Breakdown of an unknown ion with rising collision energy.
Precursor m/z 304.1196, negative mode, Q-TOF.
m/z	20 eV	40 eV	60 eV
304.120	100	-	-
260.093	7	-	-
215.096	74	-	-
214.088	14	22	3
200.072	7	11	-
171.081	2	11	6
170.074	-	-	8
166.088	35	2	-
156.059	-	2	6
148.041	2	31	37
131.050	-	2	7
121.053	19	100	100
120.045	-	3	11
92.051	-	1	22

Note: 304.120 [C16H18NO5-] is the top peak at low CE, replaced by 121.053 [C7H7NO-] once the energy is high.
Question: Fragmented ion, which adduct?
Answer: [M-H]-
Question: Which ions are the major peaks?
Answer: 215.096 C13H13NO2-, 214.088 C13H12NO2-, 200.072 C12H10NO2-, 166.088 C9H12NO2-, 148.041 C8H6NO2-, 121.053 C7H7NO-, 120.045 C7H6NO-, 92.051 C6H6N-
Question: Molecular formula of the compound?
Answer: C16H19NO5
Question: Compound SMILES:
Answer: Cc1cc(NC(=O)C23CC(C(=O)O)(C2)C3)ccc1OCCO
